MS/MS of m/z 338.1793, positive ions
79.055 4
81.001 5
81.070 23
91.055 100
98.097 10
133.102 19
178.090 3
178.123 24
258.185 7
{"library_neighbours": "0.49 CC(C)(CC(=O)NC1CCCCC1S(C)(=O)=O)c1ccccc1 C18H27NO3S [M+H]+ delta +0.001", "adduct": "[M+H]+", "candidate_formulas": "C18H25ClFN3 (-0.2 ppm), C18H27NO3S (+2.5 ppm), C15H31NO3S2 (-7.5 ppm); 28 CHNOPSFCl formulas within 10 ppm", "formula": "C18H27NO3S", "fragments": "178.123 C11H16NO+, 91.055 C7H7+, 81.070 C6H9+", "diagnostic_ions": "91.055 = benzyl/tropylium", "groups": "amide; sulfone; benzene ring", "smiles": "C1(NC(=O)C(CCC)c2ccccc2)CCCC(S(C)(=O)=O)C1", "instrument": "Bruker timsTOF Pro 2", "collision_energy": "40 eV", "ccs": "181.5"}
